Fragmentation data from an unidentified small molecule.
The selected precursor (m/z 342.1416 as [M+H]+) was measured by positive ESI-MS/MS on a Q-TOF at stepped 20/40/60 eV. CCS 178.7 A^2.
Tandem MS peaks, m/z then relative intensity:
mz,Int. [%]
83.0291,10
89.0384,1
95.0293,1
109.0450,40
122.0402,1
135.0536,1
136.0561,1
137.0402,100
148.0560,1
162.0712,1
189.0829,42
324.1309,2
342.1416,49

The [M+H]+ assignment implies a neutral mass of 342.1416 - 1.0073 = 341.1343 Da.
56 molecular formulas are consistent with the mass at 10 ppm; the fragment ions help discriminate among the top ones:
C19H17F2N3O +1.0 ppm, 100%
C16H18F3N3O2 -2.3 ppm, 100%
C22H16FN3 +4.4 ppm, 99%
C11H16FN9O3 -5.0 ppm, 100%
C14H20FN5O2S +6.3 ppm, 100%
The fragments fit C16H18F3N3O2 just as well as C19H17F2N3O, but the true formula is C19H17F2N3O (+1.0 ppm, RDBE 12).
Fragment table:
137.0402 C8H6FO+, loss of C11H12FN3
109.0450 C7H6F+, loss of C12H12FN3O; fluorobenzyl
Identified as Cc1cccc(C(=O)NCCc2ccn(-c3ccc(F)cc3)n2)c1F (molecular formula C19H17F2N3O).
